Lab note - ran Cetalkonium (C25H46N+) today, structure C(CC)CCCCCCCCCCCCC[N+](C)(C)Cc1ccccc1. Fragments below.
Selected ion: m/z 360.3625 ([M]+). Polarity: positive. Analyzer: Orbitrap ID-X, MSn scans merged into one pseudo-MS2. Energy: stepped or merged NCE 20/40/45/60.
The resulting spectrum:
51.0230 4
58.0649 44 C3H8N+
63.0229 3
65.0385 36
91.0540 100 C7H7+
268.3002 17 C18H38N+
360.3625 48 C25H46N+
